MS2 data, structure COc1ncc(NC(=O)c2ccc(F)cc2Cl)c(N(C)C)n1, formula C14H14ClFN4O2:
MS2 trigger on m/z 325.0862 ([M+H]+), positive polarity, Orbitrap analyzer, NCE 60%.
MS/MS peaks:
58.0648	4
71.0600	2
85.0756	40
125.0818	7	C5H9N4+
153.0767	26	C6H9N4O+
156.9847	100	C7H3ClFO+
